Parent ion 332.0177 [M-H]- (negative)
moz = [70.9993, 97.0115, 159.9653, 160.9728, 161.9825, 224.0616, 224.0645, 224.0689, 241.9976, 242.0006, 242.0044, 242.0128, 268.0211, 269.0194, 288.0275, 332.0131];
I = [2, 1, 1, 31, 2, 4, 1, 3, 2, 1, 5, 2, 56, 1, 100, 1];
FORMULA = C11H12FN3O4S2
PRECURSOR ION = C11H11FN3O4S2-
SMILES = Cc1cc(S(=O)(=O)Nc2cnn(CCF)c2)sc1C(=O)O
INSTRUMENT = Bruker timsTOF Pro 2
COLLISION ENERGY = 20 eV
CCS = 164.7
